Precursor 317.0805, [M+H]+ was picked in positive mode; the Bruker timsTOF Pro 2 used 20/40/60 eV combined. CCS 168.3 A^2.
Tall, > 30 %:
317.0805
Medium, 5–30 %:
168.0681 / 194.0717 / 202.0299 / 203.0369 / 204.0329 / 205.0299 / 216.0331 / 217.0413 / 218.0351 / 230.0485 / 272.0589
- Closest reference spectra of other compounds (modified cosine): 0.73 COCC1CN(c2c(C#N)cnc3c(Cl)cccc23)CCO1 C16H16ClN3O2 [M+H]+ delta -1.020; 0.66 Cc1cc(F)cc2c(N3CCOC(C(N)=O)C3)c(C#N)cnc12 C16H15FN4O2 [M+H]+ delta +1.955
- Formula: C15H13ClN4O2
- Structure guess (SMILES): C1(C(N)=O)CN(c2c(C#N)cnc3ccc(Cl)cc23)CCO1
